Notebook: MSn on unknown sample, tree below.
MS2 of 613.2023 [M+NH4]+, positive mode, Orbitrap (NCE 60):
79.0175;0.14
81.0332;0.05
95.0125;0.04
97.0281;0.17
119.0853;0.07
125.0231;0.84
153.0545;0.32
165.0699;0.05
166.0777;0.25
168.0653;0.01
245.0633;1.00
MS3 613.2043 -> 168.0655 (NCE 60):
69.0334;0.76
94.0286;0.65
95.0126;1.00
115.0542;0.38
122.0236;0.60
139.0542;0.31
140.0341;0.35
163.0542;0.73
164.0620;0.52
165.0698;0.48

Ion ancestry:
C31H37N2O7S2+ -(C23H27NO4S2)-> C8H10NO3+
Formula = C31H33NO7S2
Smiles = c1c(C)cc(C)c(S(=O)(=O)N(Cc2ccc(-c3cccc(S(C)(=O)=O)c3)cc2)Cc2ccc(C(=O)OCC)o2)c1C
